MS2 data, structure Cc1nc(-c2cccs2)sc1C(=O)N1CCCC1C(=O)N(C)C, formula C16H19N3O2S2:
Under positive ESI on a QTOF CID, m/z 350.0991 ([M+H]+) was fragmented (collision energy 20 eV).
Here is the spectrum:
"Ion m/z","RelativeIntensity (%)","Annotation"
"350.0999","82","C16H20N3O2S2+"
"305.0419","20","C14H13N2O2S2+"
"279.0423","3",""
"277.0467","37","C13H13N2OS2+"
"209.9850","8",""
"207.9892","100","C9H6NOS2+"
"169.0982","2","C8H13N2O2+"
Ion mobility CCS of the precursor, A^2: 183.2
